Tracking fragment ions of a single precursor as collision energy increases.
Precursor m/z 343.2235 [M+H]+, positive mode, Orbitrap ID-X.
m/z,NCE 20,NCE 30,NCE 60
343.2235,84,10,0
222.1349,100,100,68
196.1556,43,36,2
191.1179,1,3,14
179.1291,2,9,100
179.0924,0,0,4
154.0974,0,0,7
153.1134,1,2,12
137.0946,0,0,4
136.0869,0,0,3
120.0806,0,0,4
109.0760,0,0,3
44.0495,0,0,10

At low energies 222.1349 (C10H16N5O+) dominates the spectrum; 179.1291 (C9H15N4+) does so at high energies.
What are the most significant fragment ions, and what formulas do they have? 222.1349 C10H16N5O+, 196.1556 C9H18N5+, 191.1179 C11H15N2O+, 179.1291 C9H15N4+, 153.1134 C7H13N4+
Composition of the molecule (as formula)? C18H26N6O
Structure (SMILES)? Cc1cc(N(C)C)nc(NCCNC(=O)Nc2ccc(C)c(C)c2)n1
